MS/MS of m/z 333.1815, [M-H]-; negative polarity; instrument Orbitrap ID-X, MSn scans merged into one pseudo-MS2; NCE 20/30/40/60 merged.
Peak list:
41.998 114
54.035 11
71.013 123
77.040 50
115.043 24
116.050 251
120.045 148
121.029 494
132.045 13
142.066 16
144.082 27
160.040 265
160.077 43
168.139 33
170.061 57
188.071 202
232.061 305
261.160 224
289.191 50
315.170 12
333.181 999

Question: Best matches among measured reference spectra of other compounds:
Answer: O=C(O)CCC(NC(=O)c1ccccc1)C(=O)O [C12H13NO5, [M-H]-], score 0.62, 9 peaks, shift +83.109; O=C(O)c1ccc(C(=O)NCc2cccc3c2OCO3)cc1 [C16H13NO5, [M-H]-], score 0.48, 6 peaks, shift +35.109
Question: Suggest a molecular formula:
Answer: C18H26N2O4
Question: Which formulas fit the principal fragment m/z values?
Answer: 261.160 C15H21N2O2-; 232.061 C12H10NO4-; 188.071 C11H10NO2-; 160.040 C9H6NO2-; 120.045 C7H6NO-; 116.050 C8H6N-; 71.013 C3H3O2-; 41.998 CNO-
Question: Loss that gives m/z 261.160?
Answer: C3H4O2
Question: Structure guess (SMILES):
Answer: CCCN(CCC)C(=O)C(CCC(=O)O)NC(=O)c1ccccc1
Question: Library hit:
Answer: proglumide
